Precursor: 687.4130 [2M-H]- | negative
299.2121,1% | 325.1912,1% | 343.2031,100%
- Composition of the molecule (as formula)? C20H28N2O3
- Best-matching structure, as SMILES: O=C(CN1C(C(=O)O)CC2CCCCC21)NCCCc1ccccc1
- MS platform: Bruker timsTOF Pro 2
- Collision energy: 40 eV
- Collision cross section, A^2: 262.8
